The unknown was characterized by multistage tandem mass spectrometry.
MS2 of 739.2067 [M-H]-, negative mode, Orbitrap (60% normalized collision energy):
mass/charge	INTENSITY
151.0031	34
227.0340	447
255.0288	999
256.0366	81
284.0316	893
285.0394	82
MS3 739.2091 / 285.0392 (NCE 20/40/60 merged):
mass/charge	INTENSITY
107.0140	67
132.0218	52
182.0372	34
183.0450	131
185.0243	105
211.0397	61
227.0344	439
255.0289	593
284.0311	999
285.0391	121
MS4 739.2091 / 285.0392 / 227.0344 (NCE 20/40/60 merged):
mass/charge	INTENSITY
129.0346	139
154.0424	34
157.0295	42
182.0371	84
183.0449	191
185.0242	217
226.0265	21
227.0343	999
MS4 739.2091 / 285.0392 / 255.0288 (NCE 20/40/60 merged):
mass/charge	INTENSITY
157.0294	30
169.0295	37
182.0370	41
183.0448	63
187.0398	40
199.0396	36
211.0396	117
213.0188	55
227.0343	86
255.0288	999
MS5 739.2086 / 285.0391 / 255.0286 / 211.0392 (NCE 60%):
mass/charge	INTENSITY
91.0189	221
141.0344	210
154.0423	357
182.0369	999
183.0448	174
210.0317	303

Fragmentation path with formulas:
C33H39O19-, minus C18H30O13 gives C15H9O6-, minus C2H2O2 gives C13H7O4-
C33H39O19-, minus C18H30O13 gives C15H9O6-, minus CH2O gives C14H7O5-, minus CO2 gives C13H7O3-
{"formula": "C33H40O19", "class": "Phenylpropanoids and polyketides > Flavonoids > Flavonoid glycosides", "np_class": "Shikimates and Phenylpropanoids / Flavonoids / Flavonols", "smiles": "OC1C(O)C(COC2OC(C)C(O)C(O)C2O)OC(Oc2c(-c3ccc(O)cc3)oc3cc(O)cc(O)c3c2=O)C1OC1OC(C)C(O)C(O)C1O", "name": "Clitorin"}
